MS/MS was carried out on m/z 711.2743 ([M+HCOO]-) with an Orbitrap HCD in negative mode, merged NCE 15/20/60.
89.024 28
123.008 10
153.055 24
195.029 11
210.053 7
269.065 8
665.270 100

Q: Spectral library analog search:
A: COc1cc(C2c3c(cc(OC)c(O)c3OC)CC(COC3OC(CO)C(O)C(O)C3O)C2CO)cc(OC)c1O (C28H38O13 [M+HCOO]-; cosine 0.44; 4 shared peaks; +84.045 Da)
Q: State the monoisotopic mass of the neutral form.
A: 666.2789
Q: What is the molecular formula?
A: C35H42N2O11
Q: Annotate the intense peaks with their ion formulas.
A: 665.270 C35H41N2O11-, 269.065 C12H13O7-, 210.053 C10H10O5-, 195.029 C9H7O5-, 153.055 C8H9O3-, 89.024 C3H5O3-
Q: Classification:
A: Yohimbine alkaloids
Q: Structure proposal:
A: CCOC(=O)Oc1c(OC)cc(C(=O)OC2CC3CN4CCc5c([nH]c6cc(OC)ccc56)C4CC3C(C(=O)OC)C2OC)cc1OC
Q: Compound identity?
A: syrosingopine
